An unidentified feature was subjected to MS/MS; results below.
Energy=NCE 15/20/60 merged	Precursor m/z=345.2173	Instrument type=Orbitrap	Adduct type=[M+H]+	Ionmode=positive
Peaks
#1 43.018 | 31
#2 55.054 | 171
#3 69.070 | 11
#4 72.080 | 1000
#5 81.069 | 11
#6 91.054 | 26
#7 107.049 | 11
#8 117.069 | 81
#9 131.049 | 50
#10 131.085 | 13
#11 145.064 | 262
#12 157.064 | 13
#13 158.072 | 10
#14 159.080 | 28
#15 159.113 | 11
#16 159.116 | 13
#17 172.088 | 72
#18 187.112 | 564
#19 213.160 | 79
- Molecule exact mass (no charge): 344.2100
- Calculated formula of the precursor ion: C20H29N2O3+
- Product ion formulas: 187.112 C13H15O+, 145.064 C10H9O+, 117.069 C9H9+, 72.080 C4H10N+, 55.054 C4H7+
- What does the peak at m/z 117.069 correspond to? C9H9+
- What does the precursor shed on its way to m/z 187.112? C7H14N2O2
- Which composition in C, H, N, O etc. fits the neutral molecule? C20H28N2O3
- How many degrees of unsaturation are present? 8
- What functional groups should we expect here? alcohol; urea; benzene ring; furan
- Structural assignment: Cc1c(C(NC(=O)NC2CCC(O)CC2)C(C)C)oc2ccccc12
